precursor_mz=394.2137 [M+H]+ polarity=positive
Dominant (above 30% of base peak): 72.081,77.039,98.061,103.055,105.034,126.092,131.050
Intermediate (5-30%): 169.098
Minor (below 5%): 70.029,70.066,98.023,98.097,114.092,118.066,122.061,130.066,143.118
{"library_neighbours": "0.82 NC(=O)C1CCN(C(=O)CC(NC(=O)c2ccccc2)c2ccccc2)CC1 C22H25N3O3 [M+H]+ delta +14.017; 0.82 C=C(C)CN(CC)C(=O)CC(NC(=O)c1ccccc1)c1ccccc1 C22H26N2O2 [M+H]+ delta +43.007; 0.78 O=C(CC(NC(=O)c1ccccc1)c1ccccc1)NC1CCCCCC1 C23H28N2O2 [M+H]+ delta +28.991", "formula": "C23H27N3O3", "smiles": "O=C(CC(NC(=O)c1ccccc1)c1ccccc1)NCCC(=O)N1CCCC1", "instrument": "Bruker timsTOF Pro 2", "collision_energy": "60 eV", "ccs": "201.2"}
